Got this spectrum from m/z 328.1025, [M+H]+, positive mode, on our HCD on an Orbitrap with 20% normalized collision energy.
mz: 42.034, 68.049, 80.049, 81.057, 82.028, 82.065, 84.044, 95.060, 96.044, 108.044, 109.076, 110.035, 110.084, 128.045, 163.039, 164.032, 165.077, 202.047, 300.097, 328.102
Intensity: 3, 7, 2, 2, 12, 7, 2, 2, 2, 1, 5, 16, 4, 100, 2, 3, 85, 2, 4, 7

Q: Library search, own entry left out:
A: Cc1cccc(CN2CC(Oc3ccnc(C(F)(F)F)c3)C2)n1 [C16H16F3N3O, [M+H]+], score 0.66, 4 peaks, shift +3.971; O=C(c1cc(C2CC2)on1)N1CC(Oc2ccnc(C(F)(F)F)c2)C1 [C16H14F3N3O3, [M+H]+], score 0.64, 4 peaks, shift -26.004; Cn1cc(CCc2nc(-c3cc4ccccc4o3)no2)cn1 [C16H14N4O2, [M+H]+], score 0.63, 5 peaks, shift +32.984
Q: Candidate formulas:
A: C14H17NO8 (-0.6 ppm), C10H13F4N5O3 (-0.7 ppm), C13H12F3N5O2 (+2.8 ppm), C11H17N7OS2 (+5.0 ppm); 31 CHNOPSFCl formulas within 5 ppm
Q: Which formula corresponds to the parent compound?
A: C13H12F3N5O2
Q: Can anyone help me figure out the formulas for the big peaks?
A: 165.077 C7H9N4O+; 110.035 C4H4N3O+; 82.028 C4H4NO+
Q: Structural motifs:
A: amide, pyridine, trifluoromethyl
Q: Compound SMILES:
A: N1(C(=O)c2cn(C)nn2)CC(Oc2ccnc(C(F)(F)F)c2)C1
